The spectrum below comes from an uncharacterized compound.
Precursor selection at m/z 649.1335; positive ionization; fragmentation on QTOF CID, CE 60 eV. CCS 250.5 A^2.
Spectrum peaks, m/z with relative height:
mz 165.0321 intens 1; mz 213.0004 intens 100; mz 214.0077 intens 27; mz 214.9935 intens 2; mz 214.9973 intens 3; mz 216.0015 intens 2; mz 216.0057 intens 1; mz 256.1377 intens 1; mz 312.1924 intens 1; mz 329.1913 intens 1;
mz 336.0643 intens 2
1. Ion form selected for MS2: [2M+Na]+
2. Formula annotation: C13H16FN3OS2
3. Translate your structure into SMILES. CC(c1ccccc1F)S(=O)Cc1nsc(N(C)C)n1
4. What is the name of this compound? 3-{[1-(2-fluorophenyl)ethanesulfinyl]methyl}-N,N-dimethyl-1,2,4-thiadiazol-5-amine
